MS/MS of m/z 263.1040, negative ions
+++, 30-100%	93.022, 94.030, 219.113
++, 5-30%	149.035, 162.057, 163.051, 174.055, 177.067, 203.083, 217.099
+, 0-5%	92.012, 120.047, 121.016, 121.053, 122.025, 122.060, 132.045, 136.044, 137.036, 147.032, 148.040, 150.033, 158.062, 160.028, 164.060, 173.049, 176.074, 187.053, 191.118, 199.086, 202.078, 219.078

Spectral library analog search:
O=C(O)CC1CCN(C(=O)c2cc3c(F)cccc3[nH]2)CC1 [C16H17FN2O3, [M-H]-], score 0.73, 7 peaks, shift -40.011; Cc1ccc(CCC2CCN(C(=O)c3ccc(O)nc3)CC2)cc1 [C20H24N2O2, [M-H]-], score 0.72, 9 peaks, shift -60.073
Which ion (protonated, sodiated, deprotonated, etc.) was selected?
[M-H]-
Formulas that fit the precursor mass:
C13H16N2O4 (+1.0 ppm), C11H21O5P (-5.2 ppm), C14H17FN2S (+6.2 ppm), C11H21FN2S2 (-6.6 ppm); 17 CHNOPSFCl formulas within 10 ppm
Molecular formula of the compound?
C13H16N2O4
What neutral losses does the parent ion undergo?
CO2 (carbon dioxide) to 219.113; CH2O2 (formic acid (or H2O + CO)) to 217.099
Which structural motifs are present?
carboxylic acid, amide, pyridine, piperidine
Structure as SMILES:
CC1CC(C(=O)O)CCN1C(=O)c1cncc(O)c1
Which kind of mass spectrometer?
Bruker timsTOF Pro 2
CE:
40 eV
CCS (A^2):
163.6
